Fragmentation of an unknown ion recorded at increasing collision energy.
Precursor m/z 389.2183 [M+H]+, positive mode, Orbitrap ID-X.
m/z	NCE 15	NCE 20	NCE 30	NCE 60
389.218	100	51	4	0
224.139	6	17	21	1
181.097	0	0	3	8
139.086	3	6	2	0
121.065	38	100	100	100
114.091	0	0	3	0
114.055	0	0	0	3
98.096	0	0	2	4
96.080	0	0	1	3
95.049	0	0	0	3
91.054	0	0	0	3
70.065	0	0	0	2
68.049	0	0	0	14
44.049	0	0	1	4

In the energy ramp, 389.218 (C20H29N4O4+) starts as the base peak and 121.065 (C8H9O+) ends as it.
{"fragments": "224.139 C11H18N3O2+; 121.065 C8H9O+; 68.049 C4H6N+", "formula": "C20H28N4O4", "smiles": "COc1ccc(CNC(=O)CN2CCC(N3C(=O)OC4CNCC43)CC2)cc1"}
